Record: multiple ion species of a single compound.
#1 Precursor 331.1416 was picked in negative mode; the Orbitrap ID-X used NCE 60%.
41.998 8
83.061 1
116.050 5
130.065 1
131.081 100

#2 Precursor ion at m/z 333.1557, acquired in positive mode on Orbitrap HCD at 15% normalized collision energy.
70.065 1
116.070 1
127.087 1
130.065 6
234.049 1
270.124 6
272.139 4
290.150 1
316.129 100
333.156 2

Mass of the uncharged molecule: 332.1489 from 331.1416 as [M-H]-, 332.1484 from 333.1557 as [M+H]+.
1. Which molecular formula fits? C16H20N4O4
2. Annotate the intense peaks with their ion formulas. from the [M+H]+ precursor, 316.129 C16H18N3O4+, 272.139 C15H18N3O2+, 270.124 C15H16N3O2+, 130.065 C9H8N+
3. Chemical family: Amino acids, peptides, and analogues
4. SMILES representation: c1cccc2c1ccn2CC(=O)NC(CCCNC(N)=O)C(=O)O
5. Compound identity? EiM08-11096
